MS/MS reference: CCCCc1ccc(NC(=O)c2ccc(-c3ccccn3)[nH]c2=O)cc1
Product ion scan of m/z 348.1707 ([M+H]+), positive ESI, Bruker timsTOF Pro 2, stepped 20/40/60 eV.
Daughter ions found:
199.052=100
116.050=21
330.161=13
171.056=10
348.171=7
143.061=5
274.098=3
287.106=3
217.062=2
142.054=2
CCS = 192.1
